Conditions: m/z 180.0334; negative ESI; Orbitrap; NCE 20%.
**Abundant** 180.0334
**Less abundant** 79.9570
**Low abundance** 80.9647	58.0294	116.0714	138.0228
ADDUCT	[M-H]-
NEUTRAL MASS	181.0409
FORMULA	C5H11NO4S
FRAGMENTS	80.9647 HO3S-; 79.9570 O3S-
DIAGNOSTIC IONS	79.9570 = SO3 radical anion
CLASS	Organic acids and derivatives > Organic sulfonic acids and derivatives > Organosulfonic acids and derivatives
GROUPS	amide; sulfonic acid
SMILES	CC(=O)NCCCS(=O)(=O)O
NAME	Acamprosate
